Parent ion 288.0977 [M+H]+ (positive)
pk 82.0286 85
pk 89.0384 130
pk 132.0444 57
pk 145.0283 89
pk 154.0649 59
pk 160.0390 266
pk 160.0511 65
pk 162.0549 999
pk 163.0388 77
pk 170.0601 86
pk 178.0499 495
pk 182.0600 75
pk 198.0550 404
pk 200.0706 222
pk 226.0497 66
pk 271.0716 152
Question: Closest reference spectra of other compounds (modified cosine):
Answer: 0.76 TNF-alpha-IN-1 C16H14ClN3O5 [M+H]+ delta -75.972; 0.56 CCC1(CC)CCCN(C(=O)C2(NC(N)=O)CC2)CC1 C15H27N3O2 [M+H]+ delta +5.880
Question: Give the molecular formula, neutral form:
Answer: C14H13N3O4
Question: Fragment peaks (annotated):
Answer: 271.0716 C14H11N2O4+; 200.0706 C12H10NO2+; 198.0550 C12H8NO2+; 170.0601 C11H8NO+; 162.0549 C9H8NO2+; 160.0390 C9H6NO2+; 145.0283 C9H5O2+; 89.0384 C7H5+
Question: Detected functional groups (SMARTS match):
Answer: imide, primary amine, benzene ring
Question: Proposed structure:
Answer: c1ccc2c(c1CN)C(=O)N(C1CCC(=O)NC1=O)C2=O
Question: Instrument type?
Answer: Orbitrap ID-X
Question: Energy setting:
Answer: NCE 60
